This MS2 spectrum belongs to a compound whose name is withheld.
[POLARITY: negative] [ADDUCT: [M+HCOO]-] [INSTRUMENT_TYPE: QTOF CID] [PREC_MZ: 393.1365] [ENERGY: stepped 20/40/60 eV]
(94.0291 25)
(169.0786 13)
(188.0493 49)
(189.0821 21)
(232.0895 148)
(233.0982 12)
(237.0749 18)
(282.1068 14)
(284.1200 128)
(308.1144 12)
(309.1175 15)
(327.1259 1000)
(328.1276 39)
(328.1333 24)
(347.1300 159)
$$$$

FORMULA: C17H18F2N4O2
NAME: (2S,4R)-1-[4-(3,5-dimethyl-1H-pyrazol-1-yl)-3-fluorobenzoyl]-4-fluoropyrrolidine-2-carboxamide
SMILES: Cc1cc(C)n(-c2ccc(C(=O)N3CC(F)CC3C(N)=O)cc2F)n1
